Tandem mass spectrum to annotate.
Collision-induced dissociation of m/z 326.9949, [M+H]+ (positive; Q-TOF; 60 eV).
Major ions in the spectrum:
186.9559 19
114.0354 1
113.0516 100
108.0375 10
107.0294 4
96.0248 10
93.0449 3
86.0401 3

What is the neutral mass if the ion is [M+H]+? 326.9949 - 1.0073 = 325.9876 Da.
Allowing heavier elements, C13H9BrF2N2O fits at +3.0 ppm (RDBE 9).
Fragment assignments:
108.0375 C7H5F+, loss of C6H5BrFN2O
107.0294 C7H4F+, loss of C6H6BrFN2O
96.0248 C5H3FN+, loss of C8H7BrFNO
93.0449 C5H5N2+, loss of C8H5BrF2O
Confirmed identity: 2-(4-bromo-3-fluorophenyl)-N-(3-fluoropyridin-4-yl)acetamide, C13H9BrF2N2O, O=C(Cc1ccc(Br)c(F)c1)Nc1ccncc1F
Heads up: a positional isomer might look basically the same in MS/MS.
